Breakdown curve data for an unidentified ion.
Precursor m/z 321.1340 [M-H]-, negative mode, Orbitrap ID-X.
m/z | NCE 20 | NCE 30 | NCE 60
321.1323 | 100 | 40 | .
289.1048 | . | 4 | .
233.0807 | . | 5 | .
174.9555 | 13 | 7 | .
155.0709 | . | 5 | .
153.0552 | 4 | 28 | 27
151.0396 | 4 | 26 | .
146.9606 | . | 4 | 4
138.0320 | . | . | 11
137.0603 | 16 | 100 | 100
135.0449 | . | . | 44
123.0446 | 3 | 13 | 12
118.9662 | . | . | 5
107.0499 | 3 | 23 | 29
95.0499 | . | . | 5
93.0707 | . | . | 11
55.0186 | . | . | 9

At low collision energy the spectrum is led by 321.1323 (C17H21O6-); at high energy, 137.0603 (C8H9O2-) takes over.
Predicted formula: C17H22O6. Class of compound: Xylenes. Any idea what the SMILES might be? COC1(C)C(O)C(=O)C(C)=C(Oc2cc(C)cc(O)c2C)C1O. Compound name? 4,6-dihydroxy-3-(3-hydroxy-2,5-dimethylphenoxy)-5-methoxy-2,5-dimethylcyclohex-2-en-1-one.
